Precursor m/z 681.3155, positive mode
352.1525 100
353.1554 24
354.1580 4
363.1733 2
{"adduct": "[2M+Na]+", "formula": "C19H23NO4", "fragments": "352.1525 C19H23NNaO4+", "instrument": "Bruker timsTOF Pro 2", "collision_energy": "40 eV", "ccs": "267.6"}
